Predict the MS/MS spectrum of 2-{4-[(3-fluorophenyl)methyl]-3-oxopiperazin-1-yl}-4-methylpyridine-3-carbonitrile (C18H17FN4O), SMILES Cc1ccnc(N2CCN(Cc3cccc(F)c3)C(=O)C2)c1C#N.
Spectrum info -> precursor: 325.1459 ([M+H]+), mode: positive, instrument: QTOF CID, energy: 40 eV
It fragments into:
Peak m/z | norm. int. | annotation
83.030 | 3 | 
109.045 | 100 | C7H6F+
123.061 | 3 | C8H8F+
146.072 | 17 | C8H8N3+
152.087 | 13 | C9H11FN+
160.087 | 19 | C9H10N3+
174.103 | 21 | C10H12N3+
187.098 | 3 | C10H11N4+
